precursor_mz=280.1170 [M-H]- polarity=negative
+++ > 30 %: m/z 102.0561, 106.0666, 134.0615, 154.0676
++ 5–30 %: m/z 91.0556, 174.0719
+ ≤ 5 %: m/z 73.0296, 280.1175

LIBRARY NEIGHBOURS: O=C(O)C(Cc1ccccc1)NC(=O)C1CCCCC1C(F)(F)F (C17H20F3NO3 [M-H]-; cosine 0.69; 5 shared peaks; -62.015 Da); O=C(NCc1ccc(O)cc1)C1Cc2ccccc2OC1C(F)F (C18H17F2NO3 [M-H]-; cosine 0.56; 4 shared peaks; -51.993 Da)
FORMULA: C12H18F3NO3
RDBE: 3
SMILES: CC(CNC(=O)C1CCCCC1C(F)(F)F)C(=O)O
INSTRUMENT: Bruker timsTOF Pro 2
COLLISION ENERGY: 40 eV
CCS: 162.0
